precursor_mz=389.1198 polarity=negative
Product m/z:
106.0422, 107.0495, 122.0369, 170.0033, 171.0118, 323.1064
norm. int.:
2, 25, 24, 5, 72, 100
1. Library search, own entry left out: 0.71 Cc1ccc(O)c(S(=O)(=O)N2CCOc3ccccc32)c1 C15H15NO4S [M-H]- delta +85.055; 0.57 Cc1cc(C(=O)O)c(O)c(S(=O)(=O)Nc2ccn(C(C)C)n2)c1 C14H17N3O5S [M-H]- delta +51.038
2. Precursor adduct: [M+HCOO]-
3. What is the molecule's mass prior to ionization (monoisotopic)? 344.1206
4. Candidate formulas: C15H21FN2O4S (+2.9 ppm), C16H22F2N2S2 (+6.8 ppm), C15H24ClF3OS (+8.0 ppm); 83 CHNOPSFCl formulas within 10 ppm
5. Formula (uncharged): C15H21FN2O4S
6. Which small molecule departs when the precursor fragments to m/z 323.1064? CH3FO2
7. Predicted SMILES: CNC(=O)CC1(O)CCCN(S(=O)(=O)c2c(C)cccc2F)C1
8. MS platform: Bruker timsTOF Pro 2
9. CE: 20/40/60 eV combined
10. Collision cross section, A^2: 189.8
